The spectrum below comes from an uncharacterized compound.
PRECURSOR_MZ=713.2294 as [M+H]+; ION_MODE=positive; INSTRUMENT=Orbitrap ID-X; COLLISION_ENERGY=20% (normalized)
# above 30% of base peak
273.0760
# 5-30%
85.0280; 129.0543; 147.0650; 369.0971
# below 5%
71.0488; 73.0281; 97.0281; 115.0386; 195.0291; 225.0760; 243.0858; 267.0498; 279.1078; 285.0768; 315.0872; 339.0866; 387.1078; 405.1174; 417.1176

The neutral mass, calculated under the [M+H]+ assumption, is 713.2294 - 1.0073 = 712.2221 Da.
5 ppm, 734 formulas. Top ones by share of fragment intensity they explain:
C42H33FN2O8 0.0 ppm, 100%
C34H34F6N2O8 +0.3 ppm, 100%
C32H40O18 +0.9 ppm, 100%
Tie-break: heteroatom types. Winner C32H40O18 (+0.9 ppm, RDBE 13); runner-up C42H33FN2O8 needs more element kinds.
Fragment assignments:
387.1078 C20H19O8+, loss of C12H22O10
369.0971 C20H17O7+, loss of C12H24O11
315.0872 C17H15O6+, loss of C15H26O12
273.0760 C15H13O5+, loss of C17H28O13
225.0760 C11H13O5+, loss of C21H28O13
147.0650 C6H11O4+, loss of C26H30O14
129.0543 C6H9O3+, loss of C26H32O15
85.0280 C4H5O2+, loss of C28H36O16
Portions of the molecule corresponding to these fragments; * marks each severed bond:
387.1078 *C1OC(Oc2cc(O)c3c(c2)OC(c2ccc(O)cc2)CC3=O)C(*)C(O)C1O
273.0760 *Oc1cc(O)c2c(c1)OC(c1ccc(O)cc1)CC2=O
147.0650 *C1OC(C)C(O)C(O)C1O
85.0280 *C(C)C(O)C(*)O
So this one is Theaflavanoside II, C32H40O18, with SMILES CC1OC(OC2C(Oc3cc(O)c4c(c3)OC(c3ccc(O)cc3)CC4=O)OC(COC3OCC(O)C(O)C3O)C(O)C2O)C(O)C(O)C1O.
Classify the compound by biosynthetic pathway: Shikimates and Phenylpropanoids / Flavonoids / Flavanones
